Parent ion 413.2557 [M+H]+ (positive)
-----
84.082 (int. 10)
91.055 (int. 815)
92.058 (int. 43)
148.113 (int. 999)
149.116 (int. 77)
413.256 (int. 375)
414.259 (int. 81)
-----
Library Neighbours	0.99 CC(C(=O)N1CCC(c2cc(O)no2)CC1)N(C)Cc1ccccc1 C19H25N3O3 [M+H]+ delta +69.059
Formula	C23H32N4O3
Precursor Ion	C23H33N4O3+
Rdbe	10
Smiles	C1(c2nnc(C3CCCCN3C(=O)C(C)N(C)Cc3ccccc3)o2)CCOCC1
Instrument	Bruker timsTOF Pro 2
Collision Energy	stepped 20/40/60 eV
Ccs	203.8
